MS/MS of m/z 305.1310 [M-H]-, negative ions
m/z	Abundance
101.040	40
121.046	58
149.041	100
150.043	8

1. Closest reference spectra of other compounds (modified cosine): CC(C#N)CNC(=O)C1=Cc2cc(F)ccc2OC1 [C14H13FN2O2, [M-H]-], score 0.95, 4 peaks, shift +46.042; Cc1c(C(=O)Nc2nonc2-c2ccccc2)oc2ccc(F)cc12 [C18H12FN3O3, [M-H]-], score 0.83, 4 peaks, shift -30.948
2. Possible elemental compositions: C16H19FN2O3 (+1.0 ppm), C12H18N8S (+2.5 ppm), C19H18N2O2 (+4.7 ppm), C11H19F5N2O2 (+5.3 ppm); 32 CHNOPSFCl formulas within 10 ppm
3. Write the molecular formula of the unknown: C16H19FN2O3
4. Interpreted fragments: 149.041 C9H6FO-; 121.046 C8H6F-; 101.040 C8H5-
5. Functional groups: amide; tertiary amine; benzene ring; morpholine; aryl fluoride
6. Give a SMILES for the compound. c1cc2c(cc1F)C=C(C(=O)NCCN1CCOCC1)CO2
7. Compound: 6-fluoro-N-[2-(morpholin-4-yl)ethyl]-2H-chromene-3-carboxamide
8. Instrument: Bruker timsTOF Pro 2
9. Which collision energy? 40 eV
10. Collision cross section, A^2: 177.2
